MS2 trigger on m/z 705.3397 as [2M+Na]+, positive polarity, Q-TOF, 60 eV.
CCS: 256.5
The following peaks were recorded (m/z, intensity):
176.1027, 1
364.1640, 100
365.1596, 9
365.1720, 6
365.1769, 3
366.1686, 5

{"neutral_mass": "341.1739", "formula": "C19H23N3O3", "fragments": "364.1640 C19H23N3NaO3+", "rdbe": "10", "smiles": "CC1CCCC(C)N1C(=O)COc1cccc(Oc2ncccn2)c1", "name": "1-(2,6-dimethylpiperidin-1-yl)-2-[3-(pyrimidin-2-yloxy)phenoxy]ethan-1-one"}
